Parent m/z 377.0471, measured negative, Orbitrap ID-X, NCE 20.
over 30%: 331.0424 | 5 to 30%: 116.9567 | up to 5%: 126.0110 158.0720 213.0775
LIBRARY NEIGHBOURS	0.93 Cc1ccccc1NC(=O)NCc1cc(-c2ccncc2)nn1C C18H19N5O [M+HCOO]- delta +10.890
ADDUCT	[M+HCOO]-
FORMULA	C15H13ClN4OS
NEUTRAL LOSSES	CH2O2 (formic acid from the adduct) to 331.0424
SMILES	Cn1nc(-c2ccncc2)cc1CNC(=O)c1ccc(Cl)s1
